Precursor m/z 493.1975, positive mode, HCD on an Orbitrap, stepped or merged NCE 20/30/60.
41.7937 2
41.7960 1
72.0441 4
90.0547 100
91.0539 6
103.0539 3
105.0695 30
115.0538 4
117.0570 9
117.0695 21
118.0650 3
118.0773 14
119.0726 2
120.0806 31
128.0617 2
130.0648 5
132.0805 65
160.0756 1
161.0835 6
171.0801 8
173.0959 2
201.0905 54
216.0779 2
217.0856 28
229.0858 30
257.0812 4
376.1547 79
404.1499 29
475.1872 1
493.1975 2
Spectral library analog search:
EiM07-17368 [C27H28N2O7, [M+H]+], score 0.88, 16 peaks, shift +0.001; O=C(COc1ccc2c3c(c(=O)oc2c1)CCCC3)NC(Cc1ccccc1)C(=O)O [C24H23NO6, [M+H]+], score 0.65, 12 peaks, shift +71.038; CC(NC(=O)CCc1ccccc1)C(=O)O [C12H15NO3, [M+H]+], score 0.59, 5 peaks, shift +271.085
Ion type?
[M+H]+
Top-ranked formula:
C27H28N2O7
Enter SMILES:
Cc1c(OCC(=O)NC(Cc2ccccc2)C(=O)NCCC(=O)O)ccc2c3c(c(=O)oc12)CCC3
What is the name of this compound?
EiM07-17364
